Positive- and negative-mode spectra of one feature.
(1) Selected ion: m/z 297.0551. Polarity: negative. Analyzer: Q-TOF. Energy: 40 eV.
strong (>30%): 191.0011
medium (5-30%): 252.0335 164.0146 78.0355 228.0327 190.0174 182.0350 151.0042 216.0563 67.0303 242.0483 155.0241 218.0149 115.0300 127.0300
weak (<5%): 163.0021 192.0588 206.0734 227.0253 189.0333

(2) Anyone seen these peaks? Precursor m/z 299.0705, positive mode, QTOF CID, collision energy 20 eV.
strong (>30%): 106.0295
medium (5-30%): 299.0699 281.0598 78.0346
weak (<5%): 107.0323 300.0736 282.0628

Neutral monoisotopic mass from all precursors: 298.0624 from 297.0551 as [M-H]-; 298.0632 from 299.0705 as [M+H]+.
Provide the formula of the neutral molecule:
C15H11ClN4O
Can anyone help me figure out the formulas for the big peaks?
from the [M-H]- precursor, 218.0149 C10H5ClN3O-; 190.0174 C9H5ClN3-; 182.0350 C10H4N3O-; 78.0355 C5H4N-; 67.0303 C3H3N2-
Structure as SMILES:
O=C(Nc1cccc(Cl)c1-n1cccn1)c1cccnc1
